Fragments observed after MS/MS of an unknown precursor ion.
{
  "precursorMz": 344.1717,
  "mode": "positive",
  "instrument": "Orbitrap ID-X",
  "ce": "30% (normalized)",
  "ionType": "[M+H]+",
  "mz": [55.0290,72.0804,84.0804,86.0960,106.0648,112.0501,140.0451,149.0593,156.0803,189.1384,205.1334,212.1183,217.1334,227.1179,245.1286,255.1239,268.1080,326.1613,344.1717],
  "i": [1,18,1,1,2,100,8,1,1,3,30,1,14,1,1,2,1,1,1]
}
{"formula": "C17H21N5O3", "smiles": "CCN(C(=O)Cn1ncn(C)c1=O)C1CCN(c2ccccc2)C1=O"}
